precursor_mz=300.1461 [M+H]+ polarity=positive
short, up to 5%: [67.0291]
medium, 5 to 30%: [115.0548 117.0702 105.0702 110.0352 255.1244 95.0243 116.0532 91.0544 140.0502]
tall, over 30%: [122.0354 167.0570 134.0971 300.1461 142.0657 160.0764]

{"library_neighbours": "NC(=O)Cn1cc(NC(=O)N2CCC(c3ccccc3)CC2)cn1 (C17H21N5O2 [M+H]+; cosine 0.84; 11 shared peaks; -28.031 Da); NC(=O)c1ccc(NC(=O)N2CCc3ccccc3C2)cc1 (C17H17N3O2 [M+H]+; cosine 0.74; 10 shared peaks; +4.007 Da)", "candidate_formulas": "C12H26FNO2S2 (-0.3 ppm), C15H17N5O2 (+2.0 ppm), C12H21ClF3N3 (+4.1 ppm), C12H27ClNO3P (-9.6 ppm); 25 CHNOPSFCl formulas within 10 ppm", "formula": "C15H17N5O2", "name": "N-[1-(carbamoylmethyl)-1H-pyrazol-4-yl]-1,2,3,4-tetrahydroisoquinoline-2-carboxamide", "smiles": "NC(=O)Cn1cc(NC(=O)N2CCc3ccccc3C2)cn1", "instrument": "Bruker timsTOF Pro 2", "collision_energy": "20/40/60 eV combined", "ccs": "178.8"}
